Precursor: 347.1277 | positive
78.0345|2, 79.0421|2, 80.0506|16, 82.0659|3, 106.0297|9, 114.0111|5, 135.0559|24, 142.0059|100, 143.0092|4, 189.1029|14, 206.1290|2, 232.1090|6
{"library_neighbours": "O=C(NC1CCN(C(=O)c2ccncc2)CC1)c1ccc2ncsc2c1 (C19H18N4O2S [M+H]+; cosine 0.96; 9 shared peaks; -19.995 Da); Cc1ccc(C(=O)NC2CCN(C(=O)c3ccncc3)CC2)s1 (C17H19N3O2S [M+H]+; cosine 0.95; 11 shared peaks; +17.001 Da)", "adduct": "[M+H]+", "candidate_formulas": "C10H18F4N6OS (+1.5 ppm), C17H19ClN4O2 (+2.2 ppm), C10H13F3N10O (-6.3 ppm), C14H23ClN4O2S (-7.5 ppm), C17H24F2OS2 (-9.4 ppm); 87 CHNOPSFCl formulas within 10 ppm", "formula": "C17H19ClN4O2", "smiles": "Cn1cc(Cl)cc1C(=O)NC1CCN(C(=O)c2ccncc2)CC1", "name": "4-chloro-1-methyl-N-[1-(pyridine-4-carbonyl)piperidin-4-yl]-1H-pyrrole-2-carboxamide", "instrument": "Bruker timsTOF Pro 2", "collision_energy": "40 eV", "ccs": "195.8"}
